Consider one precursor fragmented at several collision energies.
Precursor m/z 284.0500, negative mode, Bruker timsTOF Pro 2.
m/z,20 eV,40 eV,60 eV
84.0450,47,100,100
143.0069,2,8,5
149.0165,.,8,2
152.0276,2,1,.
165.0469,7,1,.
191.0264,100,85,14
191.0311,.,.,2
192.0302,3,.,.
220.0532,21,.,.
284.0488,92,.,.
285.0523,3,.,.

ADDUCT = [M-H]-
FORMULA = C13H13ClFNO3
SMILES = O=C(O)C1(C(=O)NCCc2c(F)cccc2Cl)CC1
NAME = 1-{[2-(2-chloro-6-fluorophenyl)ethyl]carbamoyl}cyclopropane-1-carboxylic acid
